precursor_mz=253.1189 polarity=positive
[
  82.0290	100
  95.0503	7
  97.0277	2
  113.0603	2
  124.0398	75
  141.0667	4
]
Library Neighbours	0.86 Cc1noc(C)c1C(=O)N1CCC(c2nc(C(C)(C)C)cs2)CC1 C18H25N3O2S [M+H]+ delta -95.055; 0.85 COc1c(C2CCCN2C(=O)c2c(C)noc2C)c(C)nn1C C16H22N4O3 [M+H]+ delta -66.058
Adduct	[M+H]+
Formula	C12H16N2O4
Smiles	C=C(C)CC(NC(=O)c1c(C)noc1C)C(=O)O
Name	2-[(3,5-dimethyl-1,2-oxazol-4-yl)formamido]-4-methylpent-4-enoic acid
Instrument	Bruker timsTOF Pro 2
Collision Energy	40 eV
Ccs	153.9
